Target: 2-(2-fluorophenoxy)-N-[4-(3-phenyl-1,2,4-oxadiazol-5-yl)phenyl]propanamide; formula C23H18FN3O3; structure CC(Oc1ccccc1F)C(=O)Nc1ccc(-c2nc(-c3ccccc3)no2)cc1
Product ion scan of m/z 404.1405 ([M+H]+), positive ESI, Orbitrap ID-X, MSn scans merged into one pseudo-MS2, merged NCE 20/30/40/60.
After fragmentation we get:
286.0872; 100% / 119.0727; 42% C8H9N+ / 175.0626; 30% / 174.0549; 27% / 119.0364; 26% C7H5NO+ / 120.0441; 23% C7H6NO+ / 146.0598; 22% C9H8NO+ / 139.0552; 21% C8H8FO+ / 91.0541; 19% C7H7+ / 404.1396; 17% C23H19FN3O3+ / 258.0922; 16% C15H13FNO2+ / 118.0649; 13% C8H8N+
